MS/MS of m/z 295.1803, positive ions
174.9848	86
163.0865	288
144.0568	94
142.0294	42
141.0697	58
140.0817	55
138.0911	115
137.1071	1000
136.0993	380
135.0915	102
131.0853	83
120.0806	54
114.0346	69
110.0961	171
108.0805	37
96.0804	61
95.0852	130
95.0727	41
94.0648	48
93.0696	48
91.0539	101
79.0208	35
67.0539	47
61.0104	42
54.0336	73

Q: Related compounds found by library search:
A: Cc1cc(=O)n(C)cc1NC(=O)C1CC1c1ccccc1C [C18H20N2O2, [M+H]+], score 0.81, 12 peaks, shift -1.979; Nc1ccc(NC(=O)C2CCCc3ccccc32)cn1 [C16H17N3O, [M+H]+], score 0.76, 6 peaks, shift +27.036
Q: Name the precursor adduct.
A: [M+H]+
Q: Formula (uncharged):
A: C19H22N2O
Q: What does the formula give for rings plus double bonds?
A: 10
Q: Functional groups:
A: amide; benzene ring; pyridine
Q: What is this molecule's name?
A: rac-(1R,2R)-2-(2-methylphenyl)-N-(2,4,6-trimethylpyridin-3-yl)cyclopropane-1-carboxamide
Q: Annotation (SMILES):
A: Cc1cc(C)c(NC(=O)C2CC2c2ccccc2C)c(C)n1
Q: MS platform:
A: Orbitrap ID-X
Q: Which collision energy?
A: NCE 60
